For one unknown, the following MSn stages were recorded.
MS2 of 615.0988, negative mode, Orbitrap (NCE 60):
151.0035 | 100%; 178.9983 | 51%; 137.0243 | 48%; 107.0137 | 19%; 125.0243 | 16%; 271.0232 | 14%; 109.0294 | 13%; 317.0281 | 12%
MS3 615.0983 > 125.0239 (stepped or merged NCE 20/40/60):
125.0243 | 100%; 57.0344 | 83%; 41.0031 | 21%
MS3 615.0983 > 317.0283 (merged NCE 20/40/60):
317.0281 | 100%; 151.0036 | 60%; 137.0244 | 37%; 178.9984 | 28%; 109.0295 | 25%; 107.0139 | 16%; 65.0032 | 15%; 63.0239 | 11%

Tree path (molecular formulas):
C28H23O16- -(C22H18O13)-> C6H5O3-
C28H23O16- -(C13H14O8)-> C15H9O8-
- What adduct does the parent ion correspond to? [M-H]-
- From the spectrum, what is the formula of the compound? C28H24O16
- Compound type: Flavonoids / Flavonoid glycosides
- npclassifier: Shikimates and Phenylpropanoids > Flavonoids > Flavonols
- Identify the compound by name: Gallomyricitrin
- Best-matching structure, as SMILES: CC1OC(Oc2c(-c3cc(O)c(O)c(O)c3)oc3cc(O)cc(O)c3c2=O)C(OC(=O)c2cc(O)c(O)c(O)c2)C(O)C1O
